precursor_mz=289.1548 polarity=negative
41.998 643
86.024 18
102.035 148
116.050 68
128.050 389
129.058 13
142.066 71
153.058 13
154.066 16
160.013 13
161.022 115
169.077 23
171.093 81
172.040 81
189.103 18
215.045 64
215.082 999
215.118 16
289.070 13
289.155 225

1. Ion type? [M-H]-
2. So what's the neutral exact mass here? 290.1630
3. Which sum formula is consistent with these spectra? C16H22N2O3
4. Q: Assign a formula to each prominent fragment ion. 215.082 C12H11N2O2-, 171.093 C11H11N2-, 142.066 C10H8N-, 128.050 C9H6N-, 116.050 C8H6N-, 41.998 CNO-
5. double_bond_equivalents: 7
6. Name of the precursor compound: Boc-d-tryptophanol
7. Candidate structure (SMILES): CC(C)(C)OC(=O)NC(CO)Cc1c[nH]c2ccccc12
8. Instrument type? Orbitrap ID-X, MSn scans merged into one pseudo-MS2
9. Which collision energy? stepped or merged NCE 20/30/40/60
